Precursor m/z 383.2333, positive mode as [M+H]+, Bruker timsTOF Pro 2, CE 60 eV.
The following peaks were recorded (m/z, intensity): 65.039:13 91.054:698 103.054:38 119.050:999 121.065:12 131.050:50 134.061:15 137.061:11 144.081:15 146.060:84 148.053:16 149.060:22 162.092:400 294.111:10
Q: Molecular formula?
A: C23H30N2O3
Q: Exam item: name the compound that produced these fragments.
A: {[2-(6,7-diethoxy-1,2,3,4-tetrahydroisoquinoline-2-carbonyl)phenyl]methyl}dimethylamine
Q: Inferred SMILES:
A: CCOc1cc2c(cc1OCC)CN(C(=O)c1ccccc1CN(C)C)CC2
